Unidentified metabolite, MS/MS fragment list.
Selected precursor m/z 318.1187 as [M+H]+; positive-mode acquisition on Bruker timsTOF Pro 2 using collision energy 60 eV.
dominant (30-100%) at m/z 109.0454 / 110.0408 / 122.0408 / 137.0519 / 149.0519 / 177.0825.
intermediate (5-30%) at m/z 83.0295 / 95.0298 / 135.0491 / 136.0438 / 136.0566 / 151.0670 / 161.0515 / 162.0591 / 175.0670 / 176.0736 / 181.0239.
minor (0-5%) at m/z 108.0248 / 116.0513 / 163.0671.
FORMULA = C15H16FN5S
SMILES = CCn1c(CSc2nncn2C2CC2)nc2cc(F)ccc21
